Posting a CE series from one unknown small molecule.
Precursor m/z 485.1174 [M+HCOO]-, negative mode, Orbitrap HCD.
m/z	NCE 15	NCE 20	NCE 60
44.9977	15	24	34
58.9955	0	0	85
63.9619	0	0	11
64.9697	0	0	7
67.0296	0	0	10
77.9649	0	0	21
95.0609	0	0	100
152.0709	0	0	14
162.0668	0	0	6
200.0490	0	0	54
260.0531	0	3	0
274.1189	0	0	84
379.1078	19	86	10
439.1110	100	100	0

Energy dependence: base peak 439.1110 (C18H23N4O5S2-) at low CE -> 95.0609 (C5H7N2-) at high CE.
Fragments	439.1110 C18H23N4O5S2-, 379.1078 C16H19N4O5S-, 274.1189 C14H16N3O3-, 200.0490 C7H10N3O2S-, 95.0609 C5H7N2-, 77.9649 NO2S-, 63.9619 O2S-, 58.9955 C2H3S-
Formula	C18H24N4O5S2
Smiles	CCn1cc(C(=O)Nc2cc(OC)cc(OC)c2)c(S(=O)(=O)N2CCSCC2)n1
Name	N-(3,5-DIMETHOXYPHENYL)-1-ETHYL-3-(THIOMORPHOLINE-4-SULFONYL)-1H-PYRAZOLE-4-CARBOXAMIDE
